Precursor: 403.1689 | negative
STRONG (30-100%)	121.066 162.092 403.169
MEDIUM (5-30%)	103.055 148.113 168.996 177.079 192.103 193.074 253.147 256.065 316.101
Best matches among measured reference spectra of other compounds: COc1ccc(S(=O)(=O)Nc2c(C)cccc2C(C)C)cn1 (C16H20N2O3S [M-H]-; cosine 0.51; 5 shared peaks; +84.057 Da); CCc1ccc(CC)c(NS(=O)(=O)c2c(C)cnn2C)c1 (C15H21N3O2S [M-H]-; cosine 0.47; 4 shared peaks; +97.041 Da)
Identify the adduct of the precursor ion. [M-H]-
Q: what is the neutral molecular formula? C21H28N2O4S
What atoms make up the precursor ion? C21H27N2O4S-
Peak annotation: 256.065 C11H14NO4S-, 168.996 C7H5O3S-, 162.092 C10H12NO-, 148.113 C10H14N-, 121.066 C8H9O-
Proposed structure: CCc1cccc(CC)c1NS(=O)(=O)c1cc(CCNC(C)=O)ccc1OC
Which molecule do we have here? N-(2-{3-[(2,6-diethylphenyl)sulfamoyl]-4-methoxyphenyl}ethyl)acetamide
Which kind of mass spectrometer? Bruker timsTOF Pro 2
Collision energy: 40 eV
Collision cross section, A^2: 190.9
